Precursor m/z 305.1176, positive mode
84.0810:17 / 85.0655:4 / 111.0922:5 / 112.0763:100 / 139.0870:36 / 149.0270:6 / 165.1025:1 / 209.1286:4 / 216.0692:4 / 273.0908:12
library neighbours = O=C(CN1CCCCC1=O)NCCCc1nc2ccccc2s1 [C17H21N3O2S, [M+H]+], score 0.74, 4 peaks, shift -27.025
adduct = [M+H]+
formula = C12H20N2O5S
groups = amide, lactam, sulfone, methoxy
smiles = COC1CS(=O)(=O)CC1NC(=O)C1(C)CCN(C)C1=O
instrument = Bruker timsTOF Pro 2
collision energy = 40 eV
ccs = 164.9
